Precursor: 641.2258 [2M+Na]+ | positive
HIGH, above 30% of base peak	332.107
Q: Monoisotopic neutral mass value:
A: 309.1176
Q: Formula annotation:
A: C16H17F2NO3
Q: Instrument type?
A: Bruker timsTOF Pro 2
Q: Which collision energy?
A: 20/40/60 eV combined
Q: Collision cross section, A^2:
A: 245.1
